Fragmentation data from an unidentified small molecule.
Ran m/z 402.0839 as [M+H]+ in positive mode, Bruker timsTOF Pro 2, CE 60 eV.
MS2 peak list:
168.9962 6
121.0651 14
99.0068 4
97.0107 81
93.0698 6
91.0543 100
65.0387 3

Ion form [M+H]+; neutral M computed as 402.0839 - 1.0073 = 401.0766.
Of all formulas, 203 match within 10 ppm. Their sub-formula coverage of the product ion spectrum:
C17H20FNO5S2 -0.2 ppm, 100%
C13H16F5N5S2 -0.3 ppm, 100%
C13H17F2NO11 -0.9 ppm, 100%
C12H12F5N5O5 +1.9 ppm, 100%
C20H19NO4S2 +2.7 ppm, 100%
No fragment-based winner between C20H19NO4S2 and C13H16F5N5S2; C20H19NO4S2 is assigned (+2.7 ppm, RDBE 12).
Identify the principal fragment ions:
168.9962 C7H5O3S+, loss of C13H15NOS
121.0651 C8H9O+, loss of C12H11NO3S2
97.0107 C5H5S+, loss of C15H15NO4S
93.0698 C7H9+, loss of C13H11NO4S2
91.0543 C7H7+, loss of C13H13NO4S2; benzyl/tropylium
Which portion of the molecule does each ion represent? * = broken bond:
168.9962 *C(=O)c1ccc(C(=O)OC)s1
121.0651 *Cc1ccccc1OC
97.0107 *Cc1cccs1
93.0698 *Cc1ccccc1*
Record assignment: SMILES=COC(=O)c1ccc(C(=O)N(Cc2cccs2)Cc2ccccc2OC)s1; formula=C20H19NO4S2
